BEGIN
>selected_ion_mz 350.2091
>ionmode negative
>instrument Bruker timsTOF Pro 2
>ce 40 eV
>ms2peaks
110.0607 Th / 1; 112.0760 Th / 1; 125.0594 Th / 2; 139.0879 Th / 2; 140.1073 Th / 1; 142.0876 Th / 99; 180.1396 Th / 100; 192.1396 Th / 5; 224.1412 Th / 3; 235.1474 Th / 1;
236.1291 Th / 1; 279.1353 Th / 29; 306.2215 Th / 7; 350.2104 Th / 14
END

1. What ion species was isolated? [M-H]-
2. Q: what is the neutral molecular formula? C18H29N3O4
3. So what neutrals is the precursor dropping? C4H9N (pyrrolidine) to 279.1353
4. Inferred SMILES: C1CCCC(NC(=O)C2CCCN(C(=O)N3CCCC3)C2)(C(=O)O)C1
